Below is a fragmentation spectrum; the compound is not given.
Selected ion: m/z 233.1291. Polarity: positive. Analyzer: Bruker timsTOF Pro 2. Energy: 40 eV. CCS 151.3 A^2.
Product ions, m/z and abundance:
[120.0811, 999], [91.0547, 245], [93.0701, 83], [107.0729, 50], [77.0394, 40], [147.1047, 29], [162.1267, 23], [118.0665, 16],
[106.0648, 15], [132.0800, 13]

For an [M+H-NH3]+ ion, the uncharged species has mass 233.1291 + 16.0193 = 249.1484 Da.
Filtering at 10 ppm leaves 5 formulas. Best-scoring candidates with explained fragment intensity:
C10H20FN3O3 -2.0 ppm, 14%
C13H19N3O2 +2.6 ppm, 100%
C8H20ClN7 +6.0 ppm, 9%
The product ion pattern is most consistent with C13H19N3O2 (mass error +2.6 ppm, RDBE 6).
Peak-by-peak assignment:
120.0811 C8H10N+, loss of C5H7NO2
107.0729 C7H9N+, loss of C6H8NO2
93.0701 C7H9+, loss of C6H8N2O2
91.0547 C7H7+, loss of C6H10N2O2
77.0394 C6H5+, loss of C7H12N2O2; phenyl
Structural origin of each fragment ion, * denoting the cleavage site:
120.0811 *CN(*)c1ccccc1C
107.0729 *N(*)c1ccccc1C
93.0701 *c1ccccc1C
91.0547 *c1ccccc1C
It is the C13H19N3O2 compound drawn as Cc1ccccc1N(CC(=O)NC(N)=O)C(C)C.
